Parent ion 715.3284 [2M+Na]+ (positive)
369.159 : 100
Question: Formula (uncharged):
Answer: C19H23FN2O3
Question: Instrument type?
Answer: Bruker timsTOF Pro 2
Question: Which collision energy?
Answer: 40 eV
Question: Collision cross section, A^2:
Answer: 256.3
